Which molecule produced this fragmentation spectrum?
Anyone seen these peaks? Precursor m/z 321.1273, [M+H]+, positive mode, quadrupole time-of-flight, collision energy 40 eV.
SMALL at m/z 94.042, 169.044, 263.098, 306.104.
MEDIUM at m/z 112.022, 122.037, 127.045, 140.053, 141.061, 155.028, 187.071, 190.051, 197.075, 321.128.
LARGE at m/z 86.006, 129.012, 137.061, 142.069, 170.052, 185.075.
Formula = C16H20N2O3S
Smiles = COc1cc(CNC(=O)c2cnc(C(C)(C)C)s2)ccc1O
